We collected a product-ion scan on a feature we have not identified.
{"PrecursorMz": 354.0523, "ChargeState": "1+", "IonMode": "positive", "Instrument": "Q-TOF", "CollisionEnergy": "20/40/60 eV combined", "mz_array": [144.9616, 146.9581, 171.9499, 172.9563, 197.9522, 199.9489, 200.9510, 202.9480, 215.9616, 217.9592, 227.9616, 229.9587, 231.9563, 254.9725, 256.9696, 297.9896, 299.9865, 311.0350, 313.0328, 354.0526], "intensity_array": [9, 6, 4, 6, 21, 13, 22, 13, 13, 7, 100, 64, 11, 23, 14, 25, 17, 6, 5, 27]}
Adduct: [M+H]+
Formula: C14H13Cl2N5O2
Name: 2-[(1-butyl-1H-1,2,3,4-tetrazol-5-yl)methyl]-5,6-dichloro-2,3-dihydro-1H-isoindole-1,3-dione
Smiles: CCCCn1nnnc1CN1C(=O)c2cc(Cl)c(Cl)cc2C1=O
